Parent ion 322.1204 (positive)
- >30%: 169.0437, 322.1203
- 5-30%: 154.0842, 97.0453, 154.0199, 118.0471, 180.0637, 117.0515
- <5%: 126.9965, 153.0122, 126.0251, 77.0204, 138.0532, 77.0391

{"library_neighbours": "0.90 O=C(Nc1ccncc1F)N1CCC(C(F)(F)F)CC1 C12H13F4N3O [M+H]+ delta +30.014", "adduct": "[M+H]+", "neutral_mass": "321.1123", "candidate_formulas": "C9H22Cl2FN5O2 (-1.0 ppm), C9H20N7O2PS (-1.7 ppm), C13H18F3N3OS (+2.7 ppm), C9H18F3N3O6 (-5.1 ppm), C10H14F3N7O2 (-9.3 ppm); 51 CHNOPSFCl formulas within 10 ppm", "formula": "C13H18F3N3OS", "precursor_ion": "C13H19F3N3OS+", "groups": "urea; piperidine; thiazole; trifluoromethyl", "smiles": "CC(C)c1cnc(NC(=O)N2CCC(C(F)(F)F)CC2)s1", "instrument": "Bruker timsTOF Pro 2", "collision_energy": "stepped 20/40/60 eV", "ccs": "174.8"}
